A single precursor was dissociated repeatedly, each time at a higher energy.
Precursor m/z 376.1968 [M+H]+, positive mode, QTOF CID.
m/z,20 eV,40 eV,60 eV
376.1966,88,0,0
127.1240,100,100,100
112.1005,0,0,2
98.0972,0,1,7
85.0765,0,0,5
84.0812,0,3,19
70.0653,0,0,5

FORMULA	C16H24F3N5O2
SMILES	Cc1noc(C2(C(F)(F)F)CCN(C(=O)C(C)(C)N3CCNCC3)C2)n1
